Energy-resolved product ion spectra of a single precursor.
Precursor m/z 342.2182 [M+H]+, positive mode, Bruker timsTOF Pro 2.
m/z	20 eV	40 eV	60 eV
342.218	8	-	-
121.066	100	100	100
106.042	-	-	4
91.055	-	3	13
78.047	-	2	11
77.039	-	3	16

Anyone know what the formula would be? C20H27N3O2
Please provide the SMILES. COc1ccc(CN2CCCN(C(=O)C3(C#N)CCCC3)CC2)cc1
